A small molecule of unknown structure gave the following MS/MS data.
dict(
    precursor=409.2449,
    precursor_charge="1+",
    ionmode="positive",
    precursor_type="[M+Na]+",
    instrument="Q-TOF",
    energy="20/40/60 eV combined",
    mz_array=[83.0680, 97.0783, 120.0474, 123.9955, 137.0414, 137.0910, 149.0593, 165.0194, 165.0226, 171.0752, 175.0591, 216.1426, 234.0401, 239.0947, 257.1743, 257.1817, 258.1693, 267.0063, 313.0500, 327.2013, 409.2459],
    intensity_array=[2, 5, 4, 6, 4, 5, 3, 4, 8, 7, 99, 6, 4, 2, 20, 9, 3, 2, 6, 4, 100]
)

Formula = C19H30N8O
Smiles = CC(NC(=O)N1CCCC(c2n[nH]c(C3CCCCC3)n2)C1)c1nncn1C
